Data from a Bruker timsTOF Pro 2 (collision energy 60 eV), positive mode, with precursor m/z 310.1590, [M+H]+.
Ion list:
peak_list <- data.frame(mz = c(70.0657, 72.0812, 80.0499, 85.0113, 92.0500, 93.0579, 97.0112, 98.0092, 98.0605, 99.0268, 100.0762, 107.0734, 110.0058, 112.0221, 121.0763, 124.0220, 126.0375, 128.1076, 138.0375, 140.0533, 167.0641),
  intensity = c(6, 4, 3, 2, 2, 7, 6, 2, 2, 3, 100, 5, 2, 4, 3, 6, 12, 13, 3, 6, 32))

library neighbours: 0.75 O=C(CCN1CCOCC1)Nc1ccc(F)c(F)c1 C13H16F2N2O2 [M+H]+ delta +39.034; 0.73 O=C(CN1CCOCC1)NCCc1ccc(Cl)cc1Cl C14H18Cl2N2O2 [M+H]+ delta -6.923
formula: C15H23N3O2S
fragments: 167.0641 C8H11N2S+, 128.1076 C7H14NO+, 126.0375 C6H8NS+, 100.0762 C5H10NO+, 93.0579 C6H7N+
name: 4-[3-(morpholin-4-yl)propyl]-1-(thiophen-2-yl)piperazin-2-one
smiles: c1csc(N2CCN(CCCN3CCOCC3)CC2=O)c1
